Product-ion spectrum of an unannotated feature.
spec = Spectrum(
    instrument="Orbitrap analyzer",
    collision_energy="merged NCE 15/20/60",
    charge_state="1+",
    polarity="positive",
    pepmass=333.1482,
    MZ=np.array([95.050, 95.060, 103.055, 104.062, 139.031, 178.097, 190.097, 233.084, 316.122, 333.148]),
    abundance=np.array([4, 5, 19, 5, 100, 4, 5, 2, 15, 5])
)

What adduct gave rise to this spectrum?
[M+H]+
Based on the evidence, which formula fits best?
C17H21ClN4O
Structure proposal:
c1cc(Cl)cc(C)c1CNC1CCC(=O)NC1c1ccnn1C
